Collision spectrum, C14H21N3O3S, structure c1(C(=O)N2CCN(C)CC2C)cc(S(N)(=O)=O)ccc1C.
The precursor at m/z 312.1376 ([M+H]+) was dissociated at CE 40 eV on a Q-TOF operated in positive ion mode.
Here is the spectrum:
**++ [5-30%]** 106.0660 [C7H8N+] 170.0273 [C7H8NO2S+] 107.0498 89.0391 [C7H5+] 153.0010 [C7H5O2S+] 200.0191 79.0547 [C6H7+]
**+++ [>30%]** 198.0227 [C8H8NO3S+]
